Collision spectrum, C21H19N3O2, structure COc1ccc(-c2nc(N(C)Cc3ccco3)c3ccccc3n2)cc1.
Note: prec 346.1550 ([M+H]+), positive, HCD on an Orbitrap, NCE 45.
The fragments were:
High, over 30%: [81.033 [C5H5O+]	266.129 [C16H16N3O+]]
Mid, 5 to 30%: [53.038 [C4H5+]	119.049	264.113 [C16H14N3O+]]
Low, up to 5%: [235.087 [C15H11N2O+]	346.155 [C21H20N3O2+]]
